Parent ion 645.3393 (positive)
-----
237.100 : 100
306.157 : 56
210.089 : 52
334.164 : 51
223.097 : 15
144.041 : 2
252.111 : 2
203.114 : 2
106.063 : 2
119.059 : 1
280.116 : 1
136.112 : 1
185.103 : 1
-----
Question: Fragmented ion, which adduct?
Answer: [2M+Na]+
Question: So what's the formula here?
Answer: C17H21N5O
Question: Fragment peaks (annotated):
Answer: 334.164 C17H21N5NaO+; 210.089 C12H13NNaO+
Question: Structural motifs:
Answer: amide, benzene ring
Question: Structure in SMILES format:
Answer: O=C(NC1(c2nnn(CC3CC3)n2)CCCC1)c1ccccc1
Question: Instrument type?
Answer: Bruker timsTOF Pro 2
Question: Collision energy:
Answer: 60 eV
Question: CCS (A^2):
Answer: 263.0
